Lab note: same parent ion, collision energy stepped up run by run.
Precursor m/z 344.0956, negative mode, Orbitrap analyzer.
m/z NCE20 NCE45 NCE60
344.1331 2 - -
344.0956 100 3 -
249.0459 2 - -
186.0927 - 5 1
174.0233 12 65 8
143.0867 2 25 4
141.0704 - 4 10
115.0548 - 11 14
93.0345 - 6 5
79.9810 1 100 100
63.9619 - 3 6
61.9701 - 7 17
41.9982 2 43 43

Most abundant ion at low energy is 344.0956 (C18H18NO4S-); at high energy it is 79.9810 (H2NO2S-).
The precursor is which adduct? [M-H]-. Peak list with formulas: 174.0233 C6H8NO3S-, 143.0867 C11H11-, 141.0704 C11H9-, 115.0548 C9H7-, 79.9810 H2NO2S-, 61.9701 NOS-, 41.9982 CNO-. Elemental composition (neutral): C18H19NO4S. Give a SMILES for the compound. Cc1cc(S(=O)(=O)NC(=O)C2CC23CCc2ccccc23)c(C)o1.
